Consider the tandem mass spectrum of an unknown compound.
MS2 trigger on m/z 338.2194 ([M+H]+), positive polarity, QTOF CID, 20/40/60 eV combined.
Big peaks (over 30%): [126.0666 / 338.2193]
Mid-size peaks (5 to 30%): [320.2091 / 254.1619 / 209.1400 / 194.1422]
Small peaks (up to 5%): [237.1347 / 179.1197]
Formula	C16H27N5O3
Smiles	CC(C)(C)C(=O)NC1CCCCN(Cc2nn(C)c(=O)n2C)C1=O
Name	N-{1-[(1,4-dimethyl-5-oxo-4,5-dihydro-1H-1,2,4-triazol-3-yl)methyl]-2-oxoazepan-3-yl}-2,2-dimethylpropanamide
